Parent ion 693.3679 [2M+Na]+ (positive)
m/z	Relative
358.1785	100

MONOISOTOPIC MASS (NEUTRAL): 335.1885. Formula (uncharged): C22H25NO2. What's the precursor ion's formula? C44H50N2NaO4+. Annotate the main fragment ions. 358.1785 C22H25NNaO2+. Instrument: Bruker timsTOF Pro 2. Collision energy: 40 eV. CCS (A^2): 272.8.
